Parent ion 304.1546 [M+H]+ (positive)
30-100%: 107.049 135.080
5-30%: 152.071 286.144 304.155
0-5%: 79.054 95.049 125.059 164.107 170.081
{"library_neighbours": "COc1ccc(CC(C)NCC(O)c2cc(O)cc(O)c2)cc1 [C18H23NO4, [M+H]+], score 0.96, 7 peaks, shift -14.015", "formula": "C17H21NO4", "fragments": "286.144 C17H20NO3+; 135.080 C9H11O+; 107.049 C7H7O+", "diagnostic_ions": "107.049 = hydroxybenzyl", "class": "Benzene and substituted derivatives / Phenethylamines", "name": "fenoterol", "smiles": "CC(Cc1ccc(O)cc1)NCC(O)c1cc(O)cc(O)c1", "instrument": "Orbitrap ID-X", "collision_energy": "NCE 20/30/60 merged"}
